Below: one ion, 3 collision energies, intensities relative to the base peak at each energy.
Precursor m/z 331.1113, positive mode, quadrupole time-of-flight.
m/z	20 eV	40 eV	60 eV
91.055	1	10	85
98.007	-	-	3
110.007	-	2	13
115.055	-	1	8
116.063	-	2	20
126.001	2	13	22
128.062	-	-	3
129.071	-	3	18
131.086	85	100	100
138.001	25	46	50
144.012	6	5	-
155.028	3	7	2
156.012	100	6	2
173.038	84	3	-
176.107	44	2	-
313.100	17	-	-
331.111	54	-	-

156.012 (C6H6NO2S+) rules the low-energy spectrum, and 131.086 (C10H11+) rules the high-energy one.
ADDUCT	[M+H]+
FORMULA	C17H18N2O3S
SMILES	O=C(O)c1csc(CCNC(=O)C2CCCc3ccccc32)n1
